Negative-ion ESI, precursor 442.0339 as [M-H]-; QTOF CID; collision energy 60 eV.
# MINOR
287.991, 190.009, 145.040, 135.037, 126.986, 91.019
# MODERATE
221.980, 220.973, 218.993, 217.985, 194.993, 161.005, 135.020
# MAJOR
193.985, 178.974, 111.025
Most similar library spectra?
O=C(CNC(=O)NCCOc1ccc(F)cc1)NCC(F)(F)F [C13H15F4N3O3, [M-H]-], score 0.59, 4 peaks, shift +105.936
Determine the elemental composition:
C20H14FN3O4S2
Q: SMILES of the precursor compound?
O=C(COc1ccccc1F)Nc1nc(-c2cccs2)c(NC(=O)c2ccco2)s1
